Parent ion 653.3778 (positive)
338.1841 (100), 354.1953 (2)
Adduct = [2M+Na]+
Formula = C18H25N3O2
Fragments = 338.1841 C18H25N3NaO2+
Instrument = Bruker timsTOF Pro 2
Collision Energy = 20 eV
Ccs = 257.3
